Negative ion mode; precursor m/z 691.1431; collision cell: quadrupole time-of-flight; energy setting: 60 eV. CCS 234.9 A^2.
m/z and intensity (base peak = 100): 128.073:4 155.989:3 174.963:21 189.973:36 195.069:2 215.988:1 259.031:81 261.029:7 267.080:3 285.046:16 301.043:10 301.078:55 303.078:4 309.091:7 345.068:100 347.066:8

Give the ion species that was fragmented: [2M-H]-. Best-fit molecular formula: C14H19ClN2O4S. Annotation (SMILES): O=C(O)CCCN1CCN(S(=O)(=O)c2ccc(Cl)cc2)CC1.
